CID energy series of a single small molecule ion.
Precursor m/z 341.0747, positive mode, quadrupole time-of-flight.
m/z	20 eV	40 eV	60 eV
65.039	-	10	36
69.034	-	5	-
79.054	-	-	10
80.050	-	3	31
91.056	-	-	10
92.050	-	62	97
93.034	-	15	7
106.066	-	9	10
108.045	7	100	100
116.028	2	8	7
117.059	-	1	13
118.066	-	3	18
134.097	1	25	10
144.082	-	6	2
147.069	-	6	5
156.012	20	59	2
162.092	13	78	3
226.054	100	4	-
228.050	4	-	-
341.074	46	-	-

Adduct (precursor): [M+H]+. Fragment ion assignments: 226.054 C10H12NO3S+, 162.092 C10H12NO+, 156.012 C6H6NO2S+, 134.097 C9H12N+, 118.066 C8H8N+, 117.059 C8H7N+, 92.050 C6H6N+, 79.054 C6H7+. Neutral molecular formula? C13H16N4O3S2. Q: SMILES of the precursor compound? Cc1nnc(NS(=O)(=O)c2ccc(NC(=O)C(C)C)cc2)s1.
